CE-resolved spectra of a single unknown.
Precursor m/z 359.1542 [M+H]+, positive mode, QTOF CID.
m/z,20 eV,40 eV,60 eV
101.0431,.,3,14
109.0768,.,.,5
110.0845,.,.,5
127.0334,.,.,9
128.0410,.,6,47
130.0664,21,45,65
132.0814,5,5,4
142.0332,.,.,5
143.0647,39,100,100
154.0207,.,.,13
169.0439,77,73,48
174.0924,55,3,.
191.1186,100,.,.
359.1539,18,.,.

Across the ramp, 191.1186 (C11H15N2O+) is the base peak at the low end and 143.0647 (C6H11N2S+) at the high end.
{"fragments": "191.1186 C11H15N2O+, 174.0924 C11H12NO+, 169.0439 C7H9N2OS+, 154.0207 C6H6N2OS+, 143.0647 C6H11N2S+, 130.0664 C9H8N+, 128.0410 C5H8N2S+", "formula": "C18H22N4O2S", "smiles": "CCc1nc(NC(=O)NC(CO)Cc2c[nH]c3ccccc23)sc1C"}
